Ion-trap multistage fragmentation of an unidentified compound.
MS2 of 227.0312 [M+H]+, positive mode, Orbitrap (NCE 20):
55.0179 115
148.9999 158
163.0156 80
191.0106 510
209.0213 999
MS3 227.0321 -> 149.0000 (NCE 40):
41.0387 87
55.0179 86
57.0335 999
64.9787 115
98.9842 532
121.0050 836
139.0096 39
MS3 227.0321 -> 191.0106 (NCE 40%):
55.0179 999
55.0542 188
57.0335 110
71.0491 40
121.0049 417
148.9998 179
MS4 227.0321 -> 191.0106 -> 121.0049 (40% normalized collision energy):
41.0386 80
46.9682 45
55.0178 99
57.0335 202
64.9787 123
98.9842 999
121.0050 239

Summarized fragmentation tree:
C6H12O7P+ -(C2H6O3)-> C4H6O4P+
C6H12O7P+ -(H4O2)-> C6H8O5P+ -(C3H2O2)-> C3H6O3P+
{"formula": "C6H11O7P", "name": "2-(phosphonomethyl)pentanedioic acid", "smiles": "O=C(O)CCC(CP(=O)(O)O)C(=O)O"}
